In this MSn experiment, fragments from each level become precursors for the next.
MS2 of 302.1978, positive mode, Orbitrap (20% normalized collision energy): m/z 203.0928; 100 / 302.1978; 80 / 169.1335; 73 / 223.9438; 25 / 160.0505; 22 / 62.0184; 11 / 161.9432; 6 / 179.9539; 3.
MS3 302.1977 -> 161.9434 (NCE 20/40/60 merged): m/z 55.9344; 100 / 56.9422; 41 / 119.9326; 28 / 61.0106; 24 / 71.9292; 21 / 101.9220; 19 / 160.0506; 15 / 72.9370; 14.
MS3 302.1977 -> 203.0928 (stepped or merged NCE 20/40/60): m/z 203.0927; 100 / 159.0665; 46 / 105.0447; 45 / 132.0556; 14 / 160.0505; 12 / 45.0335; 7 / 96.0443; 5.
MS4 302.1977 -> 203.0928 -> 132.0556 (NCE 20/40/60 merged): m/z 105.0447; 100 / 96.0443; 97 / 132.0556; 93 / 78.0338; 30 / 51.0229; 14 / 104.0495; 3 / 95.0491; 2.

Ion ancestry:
C16H24N5O+ -(C6H13N)-> C10H11N4O+ -(C3H5NO)-> C7H6N3+
1. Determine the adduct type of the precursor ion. [M+H]+
2. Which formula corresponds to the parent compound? C16H23N5O
3. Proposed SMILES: CC1CCCN(CCNC(=O)c2c(N)nn3ccccc23)C1
